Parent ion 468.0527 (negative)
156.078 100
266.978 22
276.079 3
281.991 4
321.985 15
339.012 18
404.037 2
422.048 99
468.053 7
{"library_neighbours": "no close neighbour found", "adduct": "[M+HCOO]-", "candidate_formulas": "C21H9N7O2S (+1.5 ppm), C19H16Cl2FN3O3 (-1.8 ppm), C14H10FN7O8 (-7.1 ppm), C12H18ClF4N5OS2 (-7.7 ppm); 265 CHNOPSFCl formulas within 10 ppm", "formula": "C19H16Cl2FN3O3", "fragments": "422.048 C19H15Cl2FN3O3-, 266.978 C13H6Cl2FO-, 156.078 C6H10N3O2-", "smiles": "NC(=O)CN1CCN(C(=O)c2ccc(F)cc2-c2ccc(Cl)c(Cl)c2)CC1=O", "name": "2-(4-{3',4'-dichloro-5-fluoro-[1,1'-biphenyl]-2-carbonyl}-2-oxopiperazin-1-yl)acetamide", "instrument": "Bruker timsTOF Pro 2", "collision_energy": "20 eV", "ccs": "202.0"}
